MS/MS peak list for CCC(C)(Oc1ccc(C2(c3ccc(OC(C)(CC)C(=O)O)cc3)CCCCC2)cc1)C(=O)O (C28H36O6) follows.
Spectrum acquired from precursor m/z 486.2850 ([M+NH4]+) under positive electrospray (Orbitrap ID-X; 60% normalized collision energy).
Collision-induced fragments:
55.054 10
81.070 6
83.049 5
91.054 2
101.059 4
107.049 100
133.064 2
161.096 3
175.112 16
225.091 4
